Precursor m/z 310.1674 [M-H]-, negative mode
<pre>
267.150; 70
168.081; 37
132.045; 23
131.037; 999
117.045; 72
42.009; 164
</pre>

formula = C17H21N5O
fragments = 168.081 C12H10N-
rdbe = 10
smiles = O=C(Nc1ccccc1-c1nn[nH]n1)C1CCC(C2CC2)CC1
instrument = Orbitrap ID-X
collision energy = NCE 60
